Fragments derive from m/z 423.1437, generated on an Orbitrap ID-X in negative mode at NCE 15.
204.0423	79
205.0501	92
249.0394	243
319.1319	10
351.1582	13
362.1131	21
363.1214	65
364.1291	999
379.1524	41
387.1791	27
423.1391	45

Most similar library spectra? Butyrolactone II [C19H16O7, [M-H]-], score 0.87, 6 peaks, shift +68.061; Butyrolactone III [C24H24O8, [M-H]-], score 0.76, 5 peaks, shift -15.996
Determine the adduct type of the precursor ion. [M-H]-
So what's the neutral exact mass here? 424.1522
Which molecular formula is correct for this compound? C24H24O7
Annotate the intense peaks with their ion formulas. 364.1291 C22H20O5-; 363.1214 C22H19O5-; 249.0394 C12H9O6-; 205.0501 C11H9O4-; 204.0423 C11H8O4-
Which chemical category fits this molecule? Lipids and lipid-like molecules > Fatty Acyls > Fatty acid esters
Natural-product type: Shikimates and Phenylpropanoids > Lignans > Neolignans
What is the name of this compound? butyrolactone i
Can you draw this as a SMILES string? COC(=O)C1(Cc2ccc(O)c(CC=C(C)C)c2)OC(=O)C(O)=C1c1ccc(O)cc1
Organism(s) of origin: Aspergillus terreus, Aspergillus flavipes
